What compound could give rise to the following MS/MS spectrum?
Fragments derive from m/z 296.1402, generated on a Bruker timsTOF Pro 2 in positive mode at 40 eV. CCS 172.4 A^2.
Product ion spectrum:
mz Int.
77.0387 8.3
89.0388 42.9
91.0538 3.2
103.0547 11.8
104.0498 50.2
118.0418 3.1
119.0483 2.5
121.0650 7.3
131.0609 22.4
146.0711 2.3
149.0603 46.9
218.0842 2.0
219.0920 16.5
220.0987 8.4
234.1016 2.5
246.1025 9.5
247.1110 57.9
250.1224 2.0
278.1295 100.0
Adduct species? [M+H]+. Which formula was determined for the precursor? C17H18N3O2+. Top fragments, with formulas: 278.1295 C17H16N3O+; 247.1110 C16H13N3+; 149.0603 C9H9O2+; 104.0498 C7H6N+; 89.0388 C7H5+. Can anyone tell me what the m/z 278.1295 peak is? C17H16N3O+. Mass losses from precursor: H2O (water) to 278.1295. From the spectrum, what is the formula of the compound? C17H17N3O2. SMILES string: C(=O)(Nc1ccc(C)c2cn[nH]c12)c1ccc(COC)cc1.
